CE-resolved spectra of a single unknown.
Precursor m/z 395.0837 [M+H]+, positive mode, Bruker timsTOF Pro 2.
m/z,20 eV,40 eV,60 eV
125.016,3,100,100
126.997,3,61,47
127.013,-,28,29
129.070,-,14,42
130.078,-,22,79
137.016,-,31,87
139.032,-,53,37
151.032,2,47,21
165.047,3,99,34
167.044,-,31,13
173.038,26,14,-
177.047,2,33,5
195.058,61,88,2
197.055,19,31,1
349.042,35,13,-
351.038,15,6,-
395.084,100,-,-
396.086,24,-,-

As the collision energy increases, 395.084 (C18H20ClN2O4S+) gives way to 125.016 (C7H6Cl+) as the dominant ion.
1. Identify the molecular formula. C18H19ClN2O4S
2. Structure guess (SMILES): CCOC(=O)c1csc(NC(=O)C2(c3ccc(Cl)cc3)CCOCC2)n1
